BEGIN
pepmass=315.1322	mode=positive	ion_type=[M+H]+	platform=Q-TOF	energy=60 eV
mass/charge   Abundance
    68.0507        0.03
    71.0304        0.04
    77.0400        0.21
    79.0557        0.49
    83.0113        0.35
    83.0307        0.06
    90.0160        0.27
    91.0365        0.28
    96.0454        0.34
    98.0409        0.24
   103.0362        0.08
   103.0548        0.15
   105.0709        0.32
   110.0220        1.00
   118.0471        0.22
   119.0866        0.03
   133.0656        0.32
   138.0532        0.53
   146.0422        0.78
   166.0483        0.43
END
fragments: 166.0483 C6H7F3NO+, 138.0532 C5H7F3N+, 118.0471 C5H6F2N+, 110.0220 C3H3F3N+, 90.0160 C3H2F2N+, 83.0113 C2H2F3+, 68.0507 C4H6N+
formula: C15H17F3N2O2
rdbe: 7
smiles: CCc1ccc(C(=O)NC2CC(=O)N(CC(F)(F)F)C2)cc1
